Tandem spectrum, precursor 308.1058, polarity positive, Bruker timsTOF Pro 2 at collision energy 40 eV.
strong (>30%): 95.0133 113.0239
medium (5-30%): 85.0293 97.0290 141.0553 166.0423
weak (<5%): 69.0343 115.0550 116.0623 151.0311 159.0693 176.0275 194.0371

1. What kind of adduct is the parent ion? [M+H]+
2. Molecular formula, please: C16H18ClNO3
3. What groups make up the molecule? ester, amide, benzene ring, aryl chloride
4. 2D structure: C(=O)(N1CCc2c(Cl)cccc2C1)C1(C(=O)OCC)CC1
5. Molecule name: ethyl 1-(5-chloro-1,2,3,4-tetrahydroisoquinoline-2-carbonyl)cyclopropane-1-carboxylate
